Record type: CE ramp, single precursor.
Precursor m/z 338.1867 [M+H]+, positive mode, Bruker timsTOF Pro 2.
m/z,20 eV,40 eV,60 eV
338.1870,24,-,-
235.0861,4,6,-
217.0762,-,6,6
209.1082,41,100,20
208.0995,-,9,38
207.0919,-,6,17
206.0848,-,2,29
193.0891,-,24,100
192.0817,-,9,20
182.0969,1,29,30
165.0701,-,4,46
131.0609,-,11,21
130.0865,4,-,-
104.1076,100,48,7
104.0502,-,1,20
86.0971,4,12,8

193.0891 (C14H11N+) becomes the base peak at high energy, while 104.1076 (C5H14NO+) holds that role at low energy.
- For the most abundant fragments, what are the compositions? 209.1082 C14H13N2+, 208.0995 C14H12N2+, 207.0919 C14H11N2+, 206.0848 C14H10N2+, 193.0891 C14H11N+, 192.0817 C14H10N+, 131.0609 C8H7N2+, 104.1076 C5H14NO+
- What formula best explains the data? C20H23N3O2
- SMILES: CCN(C(=O)Nc1c(-c2ccccc2)[nH]c2ccccc12)C(C)CO
- Name: 3-ethyl-3-[(2R)-1-hydroxypropan-2-yl]-1-(2-phenyl-1H-indol-3-yl)urea
